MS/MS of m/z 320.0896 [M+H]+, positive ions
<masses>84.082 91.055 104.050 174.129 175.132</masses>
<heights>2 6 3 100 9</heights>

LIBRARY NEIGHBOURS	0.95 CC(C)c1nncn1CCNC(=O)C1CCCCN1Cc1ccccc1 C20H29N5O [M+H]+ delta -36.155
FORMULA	C15H17N3OS2
SMILES	O=C(C(Sc1nncs1)c1ccccc1)N1CCCCC1
NAME	2-phenyl-1-(piperidin-1-yl)-2-(1,3,4-thiadiazol-2-ylsulfanyl)ethan-1-one
INSTRUMENT	Bruker timsTOF Pro 2
COLLISION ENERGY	40 eV
CCS	168.1
